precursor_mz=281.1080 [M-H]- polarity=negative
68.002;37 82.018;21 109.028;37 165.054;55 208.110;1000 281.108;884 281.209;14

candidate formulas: C12H18N4O2S (+0.8 ppm), C10H23N2O3PS (-5.0 ppm), C10H17F3N4S (+9.5 ppm); 26 CHNOPSFCl formulas within 10 ppm
formula: C12H18N4O2S
rdbe: 6
groups: amide; lactam
smiles: O=C(Nc1nc(C)ns1)C(C(C)C)N1CCCC1=O
instrument: Bruker timsTOF Pro 2
collision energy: 20/40/60 eV combined
ccs: 168.4
